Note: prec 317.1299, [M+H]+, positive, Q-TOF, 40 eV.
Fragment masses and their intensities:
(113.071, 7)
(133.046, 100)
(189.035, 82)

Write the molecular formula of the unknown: C17H17FN2O3
Compound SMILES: CC(=O)N1CCN(C(=O)c2ccc(-c3ccc(F)cc3)o2)CC1
